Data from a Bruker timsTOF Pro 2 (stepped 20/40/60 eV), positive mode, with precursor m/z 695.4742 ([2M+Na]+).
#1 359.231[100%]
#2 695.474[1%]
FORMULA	C19H32N2O3
FRAGMENTS	359.231 C19H32N2NaO3+
